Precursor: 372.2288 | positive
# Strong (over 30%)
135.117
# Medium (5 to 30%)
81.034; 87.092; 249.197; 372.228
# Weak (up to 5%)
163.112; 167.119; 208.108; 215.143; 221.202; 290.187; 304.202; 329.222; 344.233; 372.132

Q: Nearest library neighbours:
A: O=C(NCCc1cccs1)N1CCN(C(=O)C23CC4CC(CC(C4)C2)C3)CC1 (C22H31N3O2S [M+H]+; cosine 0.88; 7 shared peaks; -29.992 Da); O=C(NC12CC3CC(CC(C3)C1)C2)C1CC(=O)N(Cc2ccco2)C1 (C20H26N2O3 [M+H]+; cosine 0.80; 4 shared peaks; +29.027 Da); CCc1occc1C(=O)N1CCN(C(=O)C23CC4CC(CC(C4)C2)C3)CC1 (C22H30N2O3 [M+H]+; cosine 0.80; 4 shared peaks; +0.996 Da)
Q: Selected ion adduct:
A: [M+H]+
Q: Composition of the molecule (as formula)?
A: C21H29N3O3
Q: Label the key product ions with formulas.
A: 249.197 C15H25N2O+, 135.117 C10H15+, 81.034 C5H5O+
Q: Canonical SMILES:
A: O=C(NCc1ccco1)N1CCN(C(=O)C23CC4CC(CC(C4)C2)C3)CC1
Q: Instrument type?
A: Bruker timsTOF Pro 2
Q: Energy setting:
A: 20 eV
Q: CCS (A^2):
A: 188.6
